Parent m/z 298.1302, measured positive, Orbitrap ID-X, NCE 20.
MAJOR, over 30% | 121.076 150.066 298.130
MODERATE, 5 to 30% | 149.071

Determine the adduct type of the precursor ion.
[M+H]+
Neutral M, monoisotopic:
297.1226
Formula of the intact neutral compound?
C15H15N5O2
Q: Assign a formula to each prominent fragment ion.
150.066 C7H8N3O+, 121.076 C7H9N2+
Annotated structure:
COc1ccc(-c2noc(C3CCc4[nH]ncc4C3)n2)cn1
